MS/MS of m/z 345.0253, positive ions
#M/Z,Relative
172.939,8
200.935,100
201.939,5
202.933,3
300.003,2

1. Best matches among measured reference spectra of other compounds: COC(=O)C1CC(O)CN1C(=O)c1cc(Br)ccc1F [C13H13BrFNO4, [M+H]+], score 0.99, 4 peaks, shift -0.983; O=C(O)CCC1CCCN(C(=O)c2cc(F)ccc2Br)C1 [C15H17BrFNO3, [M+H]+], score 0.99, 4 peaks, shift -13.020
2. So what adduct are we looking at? [M+H]+
3. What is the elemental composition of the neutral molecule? C13H14BrFN2O3
4. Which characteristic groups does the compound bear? amide, alcohol, benzene ring, piperidine, aryl fluoride, aryl bromide
5. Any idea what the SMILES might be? NC(=O)C1(O)CCCN(C(=O)c2cc(F)ccc2Br)C1
6. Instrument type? Bruker timsTOF Pro 2
7. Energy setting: 40 eV
8. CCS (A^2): 161.2
